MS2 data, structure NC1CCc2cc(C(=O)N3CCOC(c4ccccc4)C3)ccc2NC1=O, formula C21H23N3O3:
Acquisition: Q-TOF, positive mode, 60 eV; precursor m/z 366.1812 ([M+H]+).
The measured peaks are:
77.039 (5), 79.054 (5), 91.055 (3), 103.054 (10), 104.050 (16), 106.065 (15), 116.050 (5), 129.057 (5), 130.065 (58), 134.060 (9), 158.061 (100)
